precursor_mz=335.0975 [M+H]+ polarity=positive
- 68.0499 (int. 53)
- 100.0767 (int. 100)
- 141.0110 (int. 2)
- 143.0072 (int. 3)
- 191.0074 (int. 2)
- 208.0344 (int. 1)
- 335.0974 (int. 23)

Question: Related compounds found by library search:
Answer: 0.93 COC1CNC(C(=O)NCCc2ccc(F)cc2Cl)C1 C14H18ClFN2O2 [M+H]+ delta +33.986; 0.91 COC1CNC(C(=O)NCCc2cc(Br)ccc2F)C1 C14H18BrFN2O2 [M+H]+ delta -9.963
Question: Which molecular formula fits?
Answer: C14H17ClF2N2O3
Question: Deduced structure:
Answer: C1(C(=O)NCc2cc(Cl)ccc2OC(F)F)CC(OC)CN1
Question: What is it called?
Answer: (2R,4R)-N-{[5-chloro-2-(difluoromethoxy)phenyl]methyl}-4-methoxypyrrolidine-2-carboxamide
Question: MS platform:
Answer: Bruker timsTOF Pro 2
Question: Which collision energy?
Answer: 20/40/60 eV combined
Question: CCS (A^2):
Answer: 173.3
